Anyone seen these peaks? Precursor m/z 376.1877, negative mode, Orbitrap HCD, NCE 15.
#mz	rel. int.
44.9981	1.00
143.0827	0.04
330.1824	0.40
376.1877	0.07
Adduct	[M+HCOO]-
Candidate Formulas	C18H25N3O3 (-0.3 ppm), C15H29ClF3NO (+1.6 ppm), C11H25N9OS (-2.4 ppm), C12H26N7O2P (+2.8 ppm), C15H26FN3O4 (-3.7 ppm); 13 CHNOPSFCl formulas within 5 ppm
Formula	C18H25N3O3
Fragments	330.1824 C18H24N3O3-; 143.0827 C6H11N2O2-
Groups	amide; urea; benzene ring
Smiles	Cc1ccc2c(c1)C(NC(=O)NCC1CCC(C(N)=O)O1)C(C)C2
